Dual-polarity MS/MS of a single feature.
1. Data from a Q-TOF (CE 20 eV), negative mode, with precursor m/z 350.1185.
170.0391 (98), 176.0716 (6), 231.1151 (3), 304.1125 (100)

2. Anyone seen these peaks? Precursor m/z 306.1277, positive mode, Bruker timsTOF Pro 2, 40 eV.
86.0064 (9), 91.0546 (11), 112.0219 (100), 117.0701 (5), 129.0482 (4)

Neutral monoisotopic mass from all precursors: 305.1203 from 350.1185 as [M+HCOO]-; 305.1204 from 306.1277 as [M+H]+.
- Elemental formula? C15H19N3O2S
- What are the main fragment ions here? from the [M+H]+ precursor, 129.0482 C5H9N2S+; 117.0701 C9H9+; 112.0219 C5H6NS+; 91.0546 C7H7+; 86.0064 C3H4NS+
- Canonical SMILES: CC(NC(=O)NC(CO)Cc1ccccc1)c1nccs1
